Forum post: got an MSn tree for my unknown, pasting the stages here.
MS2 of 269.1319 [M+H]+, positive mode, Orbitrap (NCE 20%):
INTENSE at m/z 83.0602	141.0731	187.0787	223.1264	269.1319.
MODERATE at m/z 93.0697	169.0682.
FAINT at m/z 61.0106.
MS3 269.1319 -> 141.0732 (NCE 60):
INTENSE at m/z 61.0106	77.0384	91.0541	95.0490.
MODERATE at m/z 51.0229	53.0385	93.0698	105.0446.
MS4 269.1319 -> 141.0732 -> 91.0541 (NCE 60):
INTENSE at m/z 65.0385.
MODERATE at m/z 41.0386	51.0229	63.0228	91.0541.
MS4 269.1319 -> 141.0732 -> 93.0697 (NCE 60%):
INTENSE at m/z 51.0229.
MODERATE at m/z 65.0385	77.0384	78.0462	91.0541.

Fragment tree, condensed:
C13H21N2O2S+ -(C5H8N2O2)-> C8H13S+ -(CH6S)-> C7H7+
C13H21N2O2S+ -(C5H8N2O2)-> C8H13S+ -(CH4S)-> C7H9+
{"formula": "C13H20N2O2S", "smiles": "CSCC1CCC(C(=O)O)(n2cc(C)cn2)CC1"}
